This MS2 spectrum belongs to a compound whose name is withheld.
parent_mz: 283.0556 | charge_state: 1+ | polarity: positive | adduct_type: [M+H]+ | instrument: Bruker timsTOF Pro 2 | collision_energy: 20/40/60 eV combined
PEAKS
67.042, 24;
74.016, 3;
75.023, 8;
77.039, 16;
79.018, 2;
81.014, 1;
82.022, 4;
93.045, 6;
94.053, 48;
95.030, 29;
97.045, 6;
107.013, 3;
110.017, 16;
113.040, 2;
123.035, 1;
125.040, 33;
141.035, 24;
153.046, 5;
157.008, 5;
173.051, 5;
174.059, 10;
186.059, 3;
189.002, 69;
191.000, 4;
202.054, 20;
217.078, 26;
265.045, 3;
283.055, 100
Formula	C12H11FN2O3S
Groups	methoxy; sulfonamide; benzene ring; pyridine; aryl fluoride
Smiles	O=S(=O)(Nc1ccccn1)c1ccc(F)c(OC)c1
